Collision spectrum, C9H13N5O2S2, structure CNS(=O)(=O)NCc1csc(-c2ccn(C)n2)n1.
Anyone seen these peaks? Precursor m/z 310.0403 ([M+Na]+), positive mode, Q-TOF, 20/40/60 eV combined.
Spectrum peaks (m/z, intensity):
[215.0361 50] "C8H8N4NaS+"; [217.0521 182] "C8H10N4NaS+"; [278.9983 999] "C8H8N4NaO2S2+";
[310.0403 352] "C9H13N5NaO2S2+"
CCS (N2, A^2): 161.2
